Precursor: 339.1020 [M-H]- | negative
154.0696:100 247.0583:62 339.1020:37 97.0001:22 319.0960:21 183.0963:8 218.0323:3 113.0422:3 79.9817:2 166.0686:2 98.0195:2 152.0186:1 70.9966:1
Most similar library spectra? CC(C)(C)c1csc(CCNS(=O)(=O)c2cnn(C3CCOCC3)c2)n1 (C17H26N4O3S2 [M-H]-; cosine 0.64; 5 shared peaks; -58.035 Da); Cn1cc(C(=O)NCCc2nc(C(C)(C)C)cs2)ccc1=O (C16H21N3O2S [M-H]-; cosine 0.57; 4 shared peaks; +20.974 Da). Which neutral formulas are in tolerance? C13H22F2N2O2S2 (+0.6 ppm), C12H22Cl2F4N2 (-1.0 ppm), C20H17FO4 (-5.3 ppm), C11H20N2O10 (-7.4 ppm), C18H16N2O5 (+9.9 ppm); 87 CHNOPSFCl formulas within 10 ppm. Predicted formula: C13H22F2N2O2S2. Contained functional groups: sulfonamide, thiazole. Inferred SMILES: CC(F)(F)CCS(=O)(=O)NCCc1nc(C(C)(C)C)cs1. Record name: N-[2-(4-tert-butyl-1,3-thiazol-2-yl)ethyl]-3,3-difluorobutane-1-sulfonamide. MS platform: Bruker timsTOF Pro 2. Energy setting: stepped 20/40/60 eV. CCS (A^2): 184.1.
